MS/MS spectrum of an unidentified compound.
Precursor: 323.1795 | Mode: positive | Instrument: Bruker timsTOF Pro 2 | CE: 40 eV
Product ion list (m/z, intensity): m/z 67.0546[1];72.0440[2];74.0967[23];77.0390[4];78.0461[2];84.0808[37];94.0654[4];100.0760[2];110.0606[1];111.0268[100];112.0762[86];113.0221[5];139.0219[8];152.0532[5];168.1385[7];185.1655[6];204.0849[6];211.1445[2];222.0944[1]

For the [M+H]+ case the neutral comes to 323.1795 - 1.0073 = 322.1722 Da.
Only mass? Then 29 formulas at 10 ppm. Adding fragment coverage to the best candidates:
C14H27FN2O3S -1.3 ppm, 89%
C17H26N2O2S +2.2 ppm, 97%
C10H23FN8OS +7.0 ppm, 97%
C14H22N6O3 -9.7 ppm, 59%
Rather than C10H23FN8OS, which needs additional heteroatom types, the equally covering C17H26N2O2S is selected (+2.2 ppm, RDBE 6).
Fragment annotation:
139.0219 C7H7OS+, loss of C10H20N2O
112.0762 C6H10NO+, loss of C11H17NOS
111.0268 C6H7S+, loss of C11H20N2O2
84.0808 C5H10N+, loss of C12H17NO2S; tetrahydropyridinium (piperidine type)
74.0967 C4H12N+, loss of C13H15NO2S
Final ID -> CCN(CC)C(=O)C1CCN(C(=O)Cc2ccc(C)s2)CC1 | C17H26N2O2S
